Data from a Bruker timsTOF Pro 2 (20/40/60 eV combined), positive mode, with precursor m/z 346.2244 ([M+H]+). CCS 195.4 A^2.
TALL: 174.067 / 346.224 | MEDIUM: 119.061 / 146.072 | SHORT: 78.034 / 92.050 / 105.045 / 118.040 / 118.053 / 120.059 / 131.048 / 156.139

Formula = C18H27N5O2
Name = 1,3-dimethyl-N-{[4-(2-methylpropyl)morpholin-2-yl]methyl}-1H-pyrazolo[3,4-b]pyridine-5-carboxamide
Smiles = Cc1nn(C)c2ncc(C(=O)NCC3CN(CC(C)C)CCO3)cc12
